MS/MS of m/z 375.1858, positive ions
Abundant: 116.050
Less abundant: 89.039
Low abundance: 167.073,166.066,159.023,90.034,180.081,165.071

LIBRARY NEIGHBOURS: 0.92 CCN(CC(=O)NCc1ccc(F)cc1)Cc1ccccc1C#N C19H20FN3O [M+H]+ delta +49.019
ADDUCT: [M+H]+
FORMULA: C19H26N4O2S
FRAGMENTS: 167.073 C12H9N+, 166.066 C12H8N+, 116.050 C8H6N+, 89.039 C7H5+
SMILES: c1(Cn2nc(C)c(S(=O)(=O)N(CCC)CCC)c2C)ccccc1C#N
INSTRUMENT: Bruker timsTOF Pro 2
COLLISION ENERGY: 60 eV
CCS: 186.4
